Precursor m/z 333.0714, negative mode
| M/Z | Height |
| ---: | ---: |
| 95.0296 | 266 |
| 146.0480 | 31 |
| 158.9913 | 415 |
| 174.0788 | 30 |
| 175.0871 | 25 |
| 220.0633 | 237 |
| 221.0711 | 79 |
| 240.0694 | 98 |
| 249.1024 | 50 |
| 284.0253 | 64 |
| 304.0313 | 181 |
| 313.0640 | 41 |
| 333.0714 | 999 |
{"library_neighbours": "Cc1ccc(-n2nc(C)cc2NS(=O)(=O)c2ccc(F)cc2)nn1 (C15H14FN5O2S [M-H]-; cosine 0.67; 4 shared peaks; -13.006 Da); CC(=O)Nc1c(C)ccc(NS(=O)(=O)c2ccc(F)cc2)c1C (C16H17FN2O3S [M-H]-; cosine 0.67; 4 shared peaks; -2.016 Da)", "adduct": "[M-H]-", "formula": "C16H15FN2O3S", "smiles": "CCN1C(=O)Cc2cc(NS(=O)(=O)c3ccccc3F)ccc21", "name": "N-(1-ethyl-2-oxo-2,3-dihydro-1H-indol-5-yl)-2-fluorobenzene-1-sulfonamide", "instrument": "Orbitrap ID-X", "collision_energy": "NCE 20/45/60 merged"}
